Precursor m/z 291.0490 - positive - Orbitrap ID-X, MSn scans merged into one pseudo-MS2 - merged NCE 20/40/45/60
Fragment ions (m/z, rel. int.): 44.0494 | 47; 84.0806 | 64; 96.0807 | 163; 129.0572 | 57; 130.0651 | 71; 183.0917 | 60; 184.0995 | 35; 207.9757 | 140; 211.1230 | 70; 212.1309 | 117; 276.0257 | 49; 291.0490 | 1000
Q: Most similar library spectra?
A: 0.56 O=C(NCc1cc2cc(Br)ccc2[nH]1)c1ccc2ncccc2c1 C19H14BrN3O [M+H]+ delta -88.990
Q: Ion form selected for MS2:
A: [M+H-H2O]+
Q: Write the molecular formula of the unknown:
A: C14H17BrN2O
Q: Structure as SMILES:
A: CN1CCCC1C(O)c1c[nH]c2ccc(Br)cc12
Q: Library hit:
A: (S)-(5-bromo-1H-indol-3-yl)((R)-1-methylpyrrolidin-2-yl)methanol
